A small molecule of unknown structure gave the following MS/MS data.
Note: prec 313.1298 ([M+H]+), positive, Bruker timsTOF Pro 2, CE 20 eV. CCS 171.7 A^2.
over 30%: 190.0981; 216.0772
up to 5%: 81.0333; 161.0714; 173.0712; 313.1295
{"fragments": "216.0772 C11H10N3O2+; 190.0981 C10H12N3O+; 81.0333 C5H5O+", "formula": "C16H16N4O3", "rdbe": "11", "smiles": "c12ccccc1nc(CNC(=O)NCc1ccco1)n(C)c2=O"}
